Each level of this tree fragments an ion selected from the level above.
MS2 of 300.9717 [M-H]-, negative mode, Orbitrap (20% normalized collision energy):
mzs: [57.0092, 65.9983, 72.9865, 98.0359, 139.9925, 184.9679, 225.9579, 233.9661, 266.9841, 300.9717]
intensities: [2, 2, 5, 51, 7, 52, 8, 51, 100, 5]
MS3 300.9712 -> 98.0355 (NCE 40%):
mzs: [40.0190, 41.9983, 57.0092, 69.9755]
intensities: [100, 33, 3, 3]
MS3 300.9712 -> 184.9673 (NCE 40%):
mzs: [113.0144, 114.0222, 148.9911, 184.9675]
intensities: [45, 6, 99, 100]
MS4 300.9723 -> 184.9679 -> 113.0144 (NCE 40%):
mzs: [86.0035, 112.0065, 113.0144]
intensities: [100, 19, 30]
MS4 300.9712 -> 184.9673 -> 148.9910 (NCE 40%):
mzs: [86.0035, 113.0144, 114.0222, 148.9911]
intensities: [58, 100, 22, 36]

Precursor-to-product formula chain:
C10H7Cl2N4OS- -(C7H3Cl2NS)-> C3H4N3O-
Formula	C10H8Cl2N4OS
Smiles	N#CCC(=O)NNC(=S)Nc1ccc(Cl)c(Cl)c1
Name	iKIX1
